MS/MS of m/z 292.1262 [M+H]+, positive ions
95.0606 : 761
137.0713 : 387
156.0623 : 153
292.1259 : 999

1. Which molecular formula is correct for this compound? C15H15F2N3O
2. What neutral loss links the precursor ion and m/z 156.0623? C7H8N2O
3. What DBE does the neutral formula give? 9
4. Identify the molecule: 1-(4,7-difluoro-2,3-dihydro-1H-indol-1-yl)-3-(1-methyl-1H-pyrazol-4-yl)propan-1-one
5. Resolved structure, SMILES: Cn1cc(CCC(=O)N2CCc3c(F)ccc(F)c32)cn1
6. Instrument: Bruker timsTOF Pro 2
7. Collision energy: 20 eV
8. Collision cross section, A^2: 170.1
